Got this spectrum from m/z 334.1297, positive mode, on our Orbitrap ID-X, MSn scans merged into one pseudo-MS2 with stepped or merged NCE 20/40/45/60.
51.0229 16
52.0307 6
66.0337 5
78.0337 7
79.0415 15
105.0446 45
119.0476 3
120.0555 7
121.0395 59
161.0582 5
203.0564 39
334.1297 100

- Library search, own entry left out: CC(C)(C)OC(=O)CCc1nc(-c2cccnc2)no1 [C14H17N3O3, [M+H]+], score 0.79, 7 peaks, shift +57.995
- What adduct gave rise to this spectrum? [M+H]+
- Which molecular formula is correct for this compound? C18H15N5O2
- Parent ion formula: C18H16N5O2+
- Key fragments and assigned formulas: 120.0555 C6H6N3+, 79.0415 C5H5N+, 78.0337 C5H4N+
- What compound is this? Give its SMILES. Cc1ccc(-c2nnc(Cc3nc(-c4ccncc4)no3)o2)cc1C
